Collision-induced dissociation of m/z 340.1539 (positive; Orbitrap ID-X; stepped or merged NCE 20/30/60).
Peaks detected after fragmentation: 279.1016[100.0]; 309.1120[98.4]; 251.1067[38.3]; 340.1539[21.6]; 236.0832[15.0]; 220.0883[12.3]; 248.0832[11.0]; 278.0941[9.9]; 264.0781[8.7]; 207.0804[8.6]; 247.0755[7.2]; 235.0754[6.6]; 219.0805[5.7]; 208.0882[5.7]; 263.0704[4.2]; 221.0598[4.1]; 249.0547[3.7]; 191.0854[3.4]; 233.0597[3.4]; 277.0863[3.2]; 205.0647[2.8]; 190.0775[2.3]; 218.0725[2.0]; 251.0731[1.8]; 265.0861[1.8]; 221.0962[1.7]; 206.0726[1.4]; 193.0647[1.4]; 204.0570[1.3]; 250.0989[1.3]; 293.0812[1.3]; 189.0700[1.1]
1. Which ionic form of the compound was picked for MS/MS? [M+H]+
2. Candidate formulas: C12H22F5NO4 (-0.8 ppm), C20H21NO4 (-1.3 ppm), C14H30NO2PS2 (+3.1 ppm), C13H23F6NS (+3.2 ppm), C13H26FN3O2S2 (+4.6 ppm); 25 CHNOPSFCl formulas within 5 ppm
3. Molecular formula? C20H21NO4
4. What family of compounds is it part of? Aporphines
5. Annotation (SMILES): c1(OC)cc2c(cc1OC)CC1c3c(cc4c(c3-2)OCO4)CCN1C
6. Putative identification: L-dicentrine
7. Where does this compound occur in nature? Stephania pierrei, Stephania abyssinica, Ocotea leucoxylon and 24 more
